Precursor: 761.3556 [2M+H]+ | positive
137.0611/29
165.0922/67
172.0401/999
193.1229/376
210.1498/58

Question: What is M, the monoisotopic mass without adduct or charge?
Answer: 380.1736
Question: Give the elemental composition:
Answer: C22H24N2O4
Question: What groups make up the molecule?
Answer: amide, benzene ring, pyridine
Question: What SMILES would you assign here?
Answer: CCOc1ccc(CCNC(=O)c2c[nH]c(=O)c3ccccc23)cc1OCC
Question: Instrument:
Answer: Bruker timsTOF Pro 2
Question: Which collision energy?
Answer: 60 eV
Question: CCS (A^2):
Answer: 257.3
